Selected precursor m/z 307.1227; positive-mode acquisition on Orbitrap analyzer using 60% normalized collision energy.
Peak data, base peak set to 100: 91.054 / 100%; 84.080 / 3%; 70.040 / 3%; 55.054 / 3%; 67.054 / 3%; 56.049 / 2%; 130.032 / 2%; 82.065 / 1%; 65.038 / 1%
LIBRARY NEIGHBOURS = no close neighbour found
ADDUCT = [M+H]+
NEUTRAL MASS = 306.1150
CANDIDATE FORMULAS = C14H15F5N2 (-0.4 ppm), C14H18N4O2S (+1.2 ppm), C9H19ClN8S (+4.0 ppm), C11H16F6N2O (-4.1 ppm), C12H23N2O3PS (-4.2 ppm); 21 CHNOPSFCl formulas within 5 ppm
FORMULA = C14H18N4O2S
PRECURSOR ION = C14H19N4O2S+
FRAGMENTS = 91.054 C7H7+; 84.080 C5H10N+; 70.040 C2H4N3+
DIAGNOSTIC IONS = 91.054 = benzyl/tropylium; 84.080 = tetrahydropyridinium (piperidine type)
SMILES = n1(C2CCN(S(=O)(=O)Cc3ccccc3)CC2)ccnn1
